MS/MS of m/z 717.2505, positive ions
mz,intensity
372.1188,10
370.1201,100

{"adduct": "[2M+Na]+", "formula": "C17H21N3O3S", "instrument": "Bruker timsTOF Pro 2", "collision_energy": "40 eV", "ccs": "273.0"}
